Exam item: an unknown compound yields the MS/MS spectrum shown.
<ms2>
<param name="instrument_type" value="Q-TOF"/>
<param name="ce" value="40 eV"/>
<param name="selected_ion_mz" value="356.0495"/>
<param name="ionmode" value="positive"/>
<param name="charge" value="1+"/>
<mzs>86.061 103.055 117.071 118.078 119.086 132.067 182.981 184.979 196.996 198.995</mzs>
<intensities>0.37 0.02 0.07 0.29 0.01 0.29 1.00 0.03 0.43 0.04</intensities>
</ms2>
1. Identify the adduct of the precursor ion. [M+H]+
2. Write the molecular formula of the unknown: C15H18BrNO4
3. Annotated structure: Cc1cc(CCC(=O)N2CCOC(C(=O)O)C2)ccc1Br
